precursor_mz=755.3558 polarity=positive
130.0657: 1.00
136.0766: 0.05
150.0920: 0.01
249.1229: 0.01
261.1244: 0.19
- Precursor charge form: [2M+H]+
- Molecule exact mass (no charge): 377.1739
- Formula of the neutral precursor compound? C22H23N3O3
- What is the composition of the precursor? C44H47N6O6+
- SMILES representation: COc1ccc(N2CC(C(=O)N(C)Cc3cc4ccccc4[nH]3)CC2=O)cc1
- Instrument: Bruker timsTOF Pro 2
- CE: 60 eV
- Collision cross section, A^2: 265.7
